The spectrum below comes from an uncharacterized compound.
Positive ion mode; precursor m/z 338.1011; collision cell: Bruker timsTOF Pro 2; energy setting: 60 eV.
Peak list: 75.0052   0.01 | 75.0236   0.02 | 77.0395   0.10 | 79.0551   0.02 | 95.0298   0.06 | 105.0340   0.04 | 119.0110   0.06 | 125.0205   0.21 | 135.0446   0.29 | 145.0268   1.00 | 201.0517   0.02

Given [M+H]+, one obtains M = 338.1011 - 1.0073 = 337.0938 Da.
Elemental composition C17H14F3NO3 (+3.7 ppm, RDBE 10), picked from 80 formulas within 10 ppm.
What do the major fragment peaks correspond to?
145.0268 C7H4F3+, loss of C10H11NO3
135.0446 C8H7O2+, loss of C9H8F3NO; methylenedioxybenzyl or methoxybenzoyl
105.0340 C7H5O+, loss of C10H10F3NO2
Putative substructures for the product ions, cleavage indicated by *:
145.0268 *Cc1cc(F)c(F)c(F)c1
135.0446 *Cc1ccc2c(c1)OCO2
Assigned: 2-(1,3-dioxaindan-5-yl)-N-methyl-N-[(3,4,5-trifluorophenyl)methyl]acetamide / C17H14F3NO3 / O1COc2cc(CC(=O)N(C)Cc3cc(F)c(F)c(F)c3)ccc21
